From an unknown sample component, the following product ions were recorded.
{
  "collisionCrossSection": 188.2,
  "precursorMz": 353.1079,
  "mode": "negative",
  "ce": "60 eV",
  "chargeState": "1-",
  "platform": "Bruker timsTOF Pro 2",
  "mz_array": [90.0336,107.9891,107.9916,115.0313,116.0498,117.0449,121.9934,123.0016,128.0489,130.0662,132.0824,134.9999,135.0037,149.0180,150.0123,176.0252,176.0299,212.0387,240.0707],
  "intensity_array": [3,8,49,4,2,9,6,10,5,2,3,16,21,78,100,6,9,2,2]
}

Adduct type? [M-H]-. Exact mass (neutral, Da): 354.1150. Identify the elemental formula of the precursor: C18H17N4O2S-. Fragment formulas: 150.0123 C6H4N3S-, 149.0180 C7H5N2S-, 135.0037 C6H3N2S-. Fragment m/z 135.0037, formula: C6H3N2S-. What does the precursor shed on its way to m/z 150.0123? C12H13NO2. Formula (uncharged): C18H18N4O2S. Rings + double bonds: 12. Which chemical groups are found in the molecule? carboxylic acid, tertiary amine, aniline nitrogen, benzene ring, piperazine, thiophene, pyrimidine. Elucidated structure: O=C(O)c1ccccc1CN1CCN(c2ncnc3sccc23)CC1.
